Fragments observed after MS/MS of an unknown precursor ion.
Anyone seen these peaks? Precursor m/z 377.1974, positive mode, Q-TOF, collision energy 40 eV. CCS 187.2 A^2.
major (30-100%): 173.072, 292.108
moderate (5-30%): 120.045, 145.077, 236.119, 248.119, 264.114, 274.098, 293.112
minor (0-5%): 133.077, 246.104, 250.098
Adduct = [M+H]+
Neutral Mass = 376.1899
Precursor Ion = C22H25N4O2+
Fragments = 292.108 C17H14N3O2+, 274.098 C17H12N3O+, 264.114 C16H14N3O+, 248.119 C16H14N3+, 236.119 C15H14N3+, 173.072 C10H9N2O+, 145.077 C9H9N2+, 120.045 C7H6NO+
Neutral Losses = C5H11N (piperidine) to 292.108
Formula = C22H24N4O2
Rdbe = 13
Groups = amide, aniline nitrogen, benzene ring, pyridine, piperidine, pyrimidine
Smiles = Cc1cccn2c(=O)cc(CNc3ccccc3C(=O)N3CCCCC3)nc12
